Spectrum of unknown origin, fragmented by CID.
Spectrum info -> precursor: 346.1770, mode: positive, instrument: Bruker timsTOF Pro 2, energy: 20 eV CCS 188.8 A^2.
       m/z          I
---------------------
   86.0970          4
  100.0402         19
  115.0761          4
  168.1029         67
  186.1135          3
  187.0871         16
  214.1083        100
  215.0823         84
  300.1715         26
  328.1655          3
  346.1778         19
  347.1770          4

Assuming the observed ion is [M+H]+, M is 346.1770 - 1.0073 = 345.1697 Da.
Within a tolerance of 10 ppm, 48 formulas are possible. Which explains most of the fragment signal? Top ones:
C11H23N9O2S +0.5 ppm, 94%
C16H28NO5P -2.3 ppm, 93%
C18H23N3O4 +2.5 ppm, 99%
C17H28ClNO4 -2.8 ppm, 93%
C11H20FN9O3 +7.0 ppm, 94%
Top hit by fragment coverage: C18H23N3O4 [+2.5 ppm, RDBE 9]
Subformula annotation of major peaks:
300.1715 C17H22N3O2+, loss of formic acid (or H2O + CO) (CH2O2)
215.0823 C12H11N2O2+, loss of C6H13NO2
187.0871 C11H11N2O+, loss of C7H13NO3
168.1029 C9H14NO2+, loss of C9H10N2O2
100.0402 C4H6NO2+, loss of C14H18N2O2
Which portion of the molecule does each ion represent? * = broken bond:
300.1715 *C(NC(=O)CCc1nc(-c2ccc(C)cc2)no1)C(C)(C)C
215.0823 *C(=O)CCc1nc(-c2ccc(C)cc2)no1
187.0871 *CCc1nc(-c2ccc(C)cc2)no1
168.1029 *CCC(=O)NC(C(*)=O)C(C)(C)C
We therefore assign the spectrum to c1(-c2noc(CCC(=O)NC(C(=O)O)C(C)(C)C)n2)ccc(C)cc1, a compound of formula C18H23N3O4.
